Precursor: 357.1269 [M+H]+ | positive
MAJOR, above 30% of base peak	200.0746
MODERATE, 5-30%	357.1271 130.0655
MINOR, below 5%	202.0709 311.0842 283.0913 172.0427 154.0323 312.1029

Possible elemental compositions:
C19H20N2O3S (+0.4 ppm), C13H23Cl2FN4O2 (+4.0 ppm), C16H24N2O3S2 (-9.0 ppm); 97 CHNOPSFCl formulas within 10 ppm
Determine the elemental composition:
C19H20N2O3S
Annotate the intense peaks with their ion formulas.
311.0842 C17H15N2O2S+, 200.0746 C9H14NO2S+, 130.0655 C9H8N+
Which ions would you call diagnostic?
130.0655 = indolylmethyl (quinolinium)
Proposed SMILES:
CCOC(=O)c1c(NC(=O)Cc2c[nH]c3ccccc23)sc(C)c1C
Which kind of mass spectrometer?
Bruker timsTOF Pro 2
Which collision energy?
20 eV
CCS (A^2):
202.8
